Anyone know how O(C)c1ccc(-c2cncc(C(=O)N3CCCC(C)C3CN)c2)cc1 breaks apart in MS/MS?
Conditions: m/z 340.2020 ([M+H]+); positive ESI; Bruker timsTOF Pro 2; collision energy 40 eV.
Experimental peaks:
below 5%:
110.0974 [C7H12N+], 241.0986 [C14H13N2O2+]
5-30%:
95.0867 [C7H11+], 112.1132 [C7H14N+], 141.0585 [C10H7N+], 169.0530 [C11H7NO+], 214.0851 [C13H12NO2+], 229.0982 [C13H13N2O2+], 308.1527 [C19H20N2O2+]
above 30% of base peak:
184.0764 [C12H10NO+], 212.0718 [C13H10NO2+], 323.1768 [C20H23N2O2+]
Collision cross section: 195.8
